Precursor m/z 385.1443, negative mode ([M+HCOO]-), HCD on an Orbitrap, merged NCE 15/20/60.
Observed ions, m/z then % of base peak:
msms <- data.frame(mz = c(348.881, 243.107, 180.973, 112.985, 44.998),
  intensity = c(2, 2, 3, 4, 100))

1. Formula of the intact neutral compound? C14H18F2N6O2
2. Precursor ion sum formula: C15H19F2N6O4-
3. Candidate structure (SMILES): Cc1nc(Cn2cc(C(=O)NCC3CCC(F)(F)CC3)nn2)no1
4. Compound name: N-[(4,4-difluorocyclohexyl)methyl]-1-[(5-methyl-1,2,4-oxadiazol-3-yl)methyl]-1H-1,2,3-triazole-4-carboxamide
